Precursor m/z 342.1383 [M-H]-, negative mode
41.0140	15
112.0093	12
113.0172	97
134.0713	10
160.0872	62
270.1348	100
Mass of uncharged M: 343.1467
Give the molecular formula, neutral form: C17H21N5OS
Exercise: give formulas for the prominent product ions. 160.0872 C9H10N3-, 113.0172 C4H5N2S-, 112.0093 C4H4N2S-
Identify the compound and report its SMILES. C1CC(C(=O)Nc2nc(C)cs2)CN(c2cc3c(nn2)CCC3)C1
Which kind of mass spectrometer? Orbitrap ID-X
Energy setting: NCE 60
